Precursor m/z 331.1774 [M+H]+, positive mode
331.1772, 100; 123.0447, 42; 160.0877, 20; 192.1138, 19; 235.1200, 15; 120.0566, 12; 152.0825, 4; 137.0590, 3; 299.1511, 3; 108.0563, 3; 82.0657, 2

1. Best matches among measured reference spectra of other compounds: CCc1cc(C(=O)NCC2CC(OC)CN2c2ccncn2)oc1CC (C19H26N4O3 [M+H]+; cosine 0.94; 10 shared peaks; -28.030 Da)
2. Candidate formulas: C17H22N4O3 (+2.8 ppm), C9H26N6O5S (+4.8 ppm), C14H26N4O3S (-7.4 ppm); 37 CHNOPSFCl formulas within 10 ppm
3. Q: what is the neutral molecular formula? C17H22N4O3
4. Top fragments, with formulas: 235.1200 C11H15N4O2+, 192.1138 C10H14N3O+, 160.0877 C9H10N3+, 123.0447 C7H7O2+, 120.0566 C6H6N3+
5. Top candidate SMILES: o1c(C(=O)NCC2CC(OC)CN2c2ccncn2)cc(C)c1C
6. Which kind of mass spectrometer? Bruker timsTOF Pro 2
7. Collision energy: stepped 20/40/60 eV
8. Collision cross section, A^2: 185.3
